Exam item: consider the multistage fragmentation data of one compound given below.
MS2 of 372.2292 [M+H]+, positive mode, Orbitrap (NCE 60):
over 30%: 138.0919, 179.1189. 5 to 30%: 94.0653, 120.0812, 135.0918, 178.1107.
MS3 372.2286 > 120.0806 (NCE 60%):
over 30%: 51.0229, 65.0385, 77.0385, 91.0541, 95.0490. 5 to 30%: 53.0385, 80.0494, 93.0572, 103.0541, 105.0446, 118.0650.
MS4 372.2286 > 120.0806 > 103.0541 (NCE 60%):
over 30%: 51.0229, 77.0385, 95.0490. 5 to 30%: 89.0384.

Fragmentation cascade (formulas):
C21H30N3O3+ -(C13H20N2O3)-> C8H10N+ -(H3N)-> C8H7+
Formula	C21H29N3O3
Smiles	Cc1nc2c(n1CCO)CCC(NC(=O)Cc1cccc(OC(C)C)c1)C2
